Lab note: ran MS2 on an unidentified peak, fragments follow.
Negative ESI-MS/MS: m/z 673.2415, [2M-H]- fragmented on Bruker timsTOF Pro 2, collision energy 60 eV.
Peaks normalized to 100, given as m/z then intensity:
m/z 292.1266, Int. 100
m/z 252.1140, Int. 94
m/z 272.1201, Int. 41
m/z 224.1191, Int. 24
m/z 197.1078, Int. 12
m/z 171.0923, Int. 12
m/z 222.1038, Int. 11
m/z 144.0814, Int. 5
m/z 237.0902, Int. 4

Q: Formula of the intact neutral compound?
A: C16H17F2N3O3
Q: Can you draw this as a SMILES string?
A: OC(=O)C(C)(C)c1ccc(NC(=O)c2cnn(C)c2C(F)F)cc1
